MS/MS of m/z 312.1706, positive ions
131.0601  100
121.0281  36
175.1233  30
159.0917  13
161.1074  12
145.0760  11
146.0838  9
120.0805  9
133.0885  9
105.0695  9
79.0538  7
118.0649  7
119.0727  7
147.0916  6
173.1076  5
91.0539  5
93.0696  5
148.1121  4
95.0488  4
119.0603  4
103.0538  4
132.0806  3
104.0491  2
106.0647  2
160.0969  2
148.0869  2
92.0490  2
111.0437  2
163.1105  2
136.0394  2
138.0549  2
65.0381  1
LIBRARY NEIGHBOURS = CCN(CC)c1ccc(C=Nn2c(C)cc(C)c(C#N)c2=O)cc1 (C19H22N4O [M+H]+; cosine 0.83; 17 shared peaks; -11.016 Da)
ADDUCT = [M+H]+
NEUTRAL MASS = 311.1634
FORMULA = C18H21N3O2
PRECURSOR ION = C18H22N3O2+
FRAGMENTS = 175.1233 C11H15N2+; 161.1074 C10H13N2+; 159.0917 C10H11N2+; 146.0838 C9H10N2+; 145.0760 C9H9N2+; 131.0601 C8H7N2+; 121.0281 C7H5O2+; 120.0805 C8H10N+
RDBE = 10
GROUPS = amide; phenol; aniline nitrogen; benzene ring
SMILES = CCN(CC)c1ccc(C=NNC(=O)c2ccc(O)cc2)cc1
INSTRUMENT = Orbitrap ID-X
COLLISION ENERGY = NCE 60%
